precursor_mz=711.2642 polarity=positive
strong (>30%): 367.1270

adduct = [2M+Na]+
neutral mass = 344.1372
formula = C18H20N2O5
instrument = Bruker timsTOF Pro 2
collision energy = 20 eV
ccs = 265.2
